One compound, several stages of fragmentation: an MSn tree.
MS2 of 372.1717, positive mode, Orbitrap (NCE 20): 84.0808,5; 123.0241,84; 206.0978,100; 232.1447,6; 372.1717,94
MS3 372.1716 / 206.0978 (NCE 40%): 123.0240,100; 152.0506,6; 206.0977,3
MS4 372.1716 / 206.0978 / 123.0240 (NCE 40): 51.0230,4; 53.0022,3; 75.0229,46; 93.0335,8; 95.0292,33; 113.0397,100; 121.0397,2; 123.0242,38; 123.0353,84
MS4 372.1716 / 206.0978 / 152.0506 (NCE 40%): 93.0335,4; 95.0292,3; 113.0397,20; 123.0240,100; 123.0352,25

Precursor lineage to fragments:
C20H23FN3O3+, minus C8H10N2O2 gives C12H13FNO+, minus C5H9N gives C7H4FO+
C20H23FN3O3+, minus C8H10N2O2 gives C12H13FNO+, minus C4H6 gives C8H7FNO+
Q: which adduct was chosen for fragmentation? [M+H]+
Composition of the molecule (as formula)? C20H22FN3O3
Structure, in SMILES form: O=C(NC1CCN(C(=O)c2ccccc2F)CC1)c1onc2c1CCCC2
